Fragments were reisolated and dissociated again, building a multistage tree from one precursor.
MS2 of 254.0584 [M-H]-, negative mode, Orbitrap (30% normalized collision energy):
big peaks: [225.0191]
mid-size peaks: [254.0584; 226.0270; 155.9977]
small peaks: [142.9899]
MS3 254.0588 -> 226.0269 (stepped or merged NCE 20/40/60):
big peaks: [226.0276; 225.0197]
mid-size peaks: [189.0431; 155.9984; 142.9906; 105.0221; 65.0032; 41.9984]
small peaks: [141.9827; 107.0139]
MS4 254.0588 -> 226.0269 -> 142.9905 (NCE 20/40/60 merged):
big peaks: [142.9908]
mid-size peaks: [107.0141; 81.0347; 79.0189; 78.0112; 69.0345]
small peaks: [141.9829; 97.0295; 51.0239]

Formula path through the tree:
C12H13ClNO3- -(C2H4)-> C10H9ClNO3- -(C4H5NO)-> C6H4ClO2-
- Chemical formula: C12H14ClNO3
- Compound: 3-chloro-N-cyclopropyl-5-ethoxy-4-hydroxybenzamide
- Structure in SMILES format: CCOc1cc(C(=O)NC2CC2)cc(Cl)c1O
